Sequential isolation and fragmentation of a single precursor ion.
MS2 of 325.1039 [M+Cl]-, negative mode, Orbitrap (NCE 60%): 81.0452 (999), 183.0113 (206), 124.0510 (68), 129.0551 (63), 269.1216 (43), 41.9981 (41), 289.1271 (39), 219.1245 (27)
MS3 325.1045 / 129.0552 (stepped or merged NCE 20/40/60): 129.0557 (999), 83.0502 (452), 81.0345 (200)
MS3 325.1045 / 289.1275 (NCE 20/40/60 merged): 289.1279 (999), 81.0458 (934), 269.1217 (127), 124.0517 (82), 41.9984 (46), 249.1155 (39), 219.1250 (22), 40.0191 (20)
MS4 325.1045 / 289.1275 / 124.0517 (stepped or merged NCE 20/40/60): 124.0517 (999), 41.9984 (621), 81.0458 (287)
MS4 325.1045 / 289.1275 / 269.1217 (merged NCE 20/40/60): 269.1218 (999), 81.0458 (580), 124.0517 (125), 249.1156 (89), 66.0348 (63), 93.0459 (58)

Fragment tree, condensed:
C12H17ClF3N4O-, minus ClH gives C12H16F3N4O-, minus C7H10F3N gives C5H6N3O-
C12H17ClF3N4O-, minus ClH gives C12H16F3N4O-, minus FH gives C12H15F2N4O-
1. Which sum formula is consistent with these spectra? C12H17F3N4O
2. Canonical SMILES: Cc1ncc(C(=O)NC2CCN(CC(F)(F)F)CC2)[nH]1
